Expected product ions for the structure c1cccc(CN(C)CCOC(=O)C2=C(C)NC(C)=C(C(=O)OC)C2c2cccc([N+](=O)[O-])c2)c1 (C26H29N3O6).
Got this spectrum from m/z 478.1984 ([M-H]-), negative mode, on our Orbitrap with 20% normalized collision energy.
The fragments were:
45.9930,5.2%(NO2-) 92.0262,3.4% 122.0243,38.9%(C6H4NO2-) 208.0609,2.5%(C10H10NO4-) 224.0708,3.6%(C14H10NO2-) 268.0604,4.9%(C15H10NO4-) 295.0710,4.2%(C16H11N2O4-) 313.0816,12.9%(C16H13N2O5-) 355.1646,19.1%(C20H23N2O4-) 446.1708,4.8%(C25H24N3O5-) 478.1967,100.0%(C26H28N3O6-)
